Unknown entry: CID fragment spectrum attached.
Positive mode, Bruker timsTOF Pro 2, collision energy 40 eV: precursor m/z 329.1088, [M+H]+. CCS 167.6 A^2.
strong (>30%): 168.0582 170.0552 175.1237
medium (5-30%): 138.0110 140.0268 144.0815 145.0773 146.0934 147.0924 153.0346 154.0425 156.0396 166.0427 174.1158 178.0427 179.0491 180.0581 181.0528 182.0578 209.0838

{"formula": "C15H21ClN2O2S", "rdbe": "6", "smiles": "CC1(S(=O)(=O)N2CCCN(c3ccccc3Cl)CC2)CC1"}
